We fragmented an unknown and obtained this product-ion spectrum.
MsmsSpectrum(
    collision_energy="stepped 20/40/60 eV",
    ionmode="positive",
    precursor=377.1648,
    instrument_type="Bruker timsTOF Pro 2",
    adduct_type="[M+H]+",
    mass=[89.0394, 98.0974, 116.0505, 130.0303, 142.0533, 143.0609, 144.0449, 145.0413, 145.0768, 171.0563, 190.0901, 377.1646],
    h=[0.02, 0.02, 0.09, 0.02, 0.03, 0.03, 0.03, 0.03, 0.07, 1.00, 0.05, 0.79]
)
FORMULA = C18H24N4O3S
SMILES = CCS(=O)(=O)N1CCC(CNC(=O)c2ccnn2-c2ccccc2)CC1
